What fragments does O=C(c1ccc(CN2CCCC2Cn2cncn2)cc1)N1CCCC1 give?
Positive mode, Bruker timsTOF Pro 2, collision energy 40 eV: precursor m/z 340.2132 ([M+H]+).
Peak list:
- up to 5%: 70.0650 [C4H8N+] / 84.0807 [C5H10N+] / 200.1074 [C13H14NO+]
- 5 to 30%: 91.0546 [C7H7+] / 202.1225 [C13H16NO+] / 271.1806 [C17H23N2O+]
- over 30%: 160.1124 [C11H14N+] / 188.1076 [C12H14NO+]
Collision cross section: 176.6
